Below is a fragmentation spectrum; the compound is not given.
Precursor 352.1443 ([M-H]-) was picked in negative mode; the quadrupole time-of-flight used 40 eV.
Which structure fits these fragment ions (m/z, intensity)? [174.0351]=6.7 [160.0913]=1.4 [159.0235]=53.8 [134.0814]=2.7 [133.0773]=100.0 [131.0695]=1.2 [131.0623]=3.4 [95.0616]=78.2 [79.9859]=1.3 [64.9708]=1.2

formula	C15H23N5O3S
smiles	COC1CC(c2nc(C)c(C)[nH]2)N(S(=O)(=O)c2c(C)cnn2C)C1
